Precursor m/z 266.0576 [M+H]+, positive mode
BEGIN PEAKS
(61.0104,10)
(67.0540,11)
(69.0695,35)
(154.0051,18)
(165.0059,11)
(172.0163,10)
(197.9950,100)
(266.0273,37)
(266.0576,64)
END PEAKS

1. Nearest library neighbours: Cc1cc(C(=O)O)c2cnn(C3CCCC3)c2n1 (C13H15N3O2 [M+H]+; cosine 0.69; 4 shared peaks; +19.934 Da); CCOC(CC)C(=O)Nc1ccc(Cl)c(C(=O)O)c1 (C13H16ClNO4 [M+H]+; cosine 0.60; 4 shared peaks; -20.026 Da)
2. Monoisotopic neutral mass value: 265.0506
3. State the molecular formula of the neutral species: C13H12ClNO3
4. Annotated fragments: 197.9950 C8H5ClNO3+; 154.0051 C7H5ClNO+; 69.0695 C5H9+
5. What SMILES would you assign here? O=C(O)c1ccc(NC(=O)C2CC=CC2)cc1Cl
6. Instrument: Orbitrap ID-X
7. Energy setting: NCE 20%
